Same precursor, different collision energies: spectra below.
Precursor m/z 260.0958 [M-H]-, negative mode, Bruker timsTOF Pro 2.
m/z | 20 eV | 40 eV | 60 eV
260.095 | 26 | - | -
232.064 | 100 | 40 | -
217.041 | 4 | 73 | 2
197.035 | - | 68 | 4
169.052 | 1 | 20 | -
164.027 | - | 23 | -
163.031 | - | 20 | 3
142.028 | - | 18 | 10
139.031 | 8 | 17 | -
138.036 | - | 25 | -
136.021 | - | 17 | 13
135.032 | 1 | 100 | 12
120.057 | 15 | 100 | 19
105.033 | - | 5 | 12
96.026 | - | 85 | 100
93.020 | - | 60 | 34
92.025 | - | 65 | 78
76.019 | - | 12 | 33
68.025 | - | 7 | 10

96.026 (C5H3FN-) becomes the base peak at high energy, while 232.064 (C10H7FN5O-) holds that role at low energy.
Question: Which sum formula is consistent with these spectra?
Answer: C12H12FN5O
Question: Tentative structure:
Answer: O=C(NC1(c2nnc[nH]2)CCC1)c1cncc(F)c1
